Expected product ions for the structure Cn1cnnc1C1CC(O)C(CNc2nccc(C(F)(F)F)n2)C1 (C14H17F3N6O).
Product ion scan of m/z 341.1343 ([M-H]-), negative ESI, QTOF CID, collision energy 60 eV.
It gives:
mass/charge         relative abundance  assignment
-----------------------------------------------------------
68.9963             9                   CF3-
92.0262             76
162.0286            100                 C5H3F3N3-
